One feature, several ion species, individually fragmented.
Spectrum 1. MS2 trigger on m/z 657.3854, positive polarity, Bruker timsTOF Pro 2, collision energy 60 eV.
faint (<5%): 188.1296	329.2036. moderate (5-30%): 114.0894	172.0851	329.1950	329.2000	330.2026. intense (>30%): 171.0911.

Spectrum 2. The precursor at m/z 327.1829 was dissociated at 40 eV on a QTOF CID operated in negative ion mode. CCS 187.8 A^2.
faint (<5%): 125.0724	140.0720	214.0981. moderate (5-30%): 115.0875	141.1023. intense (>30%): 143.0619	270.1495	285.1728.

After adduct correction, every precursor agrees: 328.1891 from 657.3854 as [2M+H]+; 328.1902 from 327.1829 as [M-H]-.
{"formula": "C18H24N4O2", "fragments": "from the [2M+H]+ precursor, 172.0851 C10H10N3+, 171.0911 C11H11N2+, 114.0894 C6H12NO+", "smiles": "CC(=O)NC(C(=O)NC(C)c1ccc(-n2ccnc2)cc1)C(C)C", "name": "2-acetamido-N-[(1S)-1-[4-(1H-imidazol-1-yl)phenyl]ethyl]-3-methylbutanamide"}
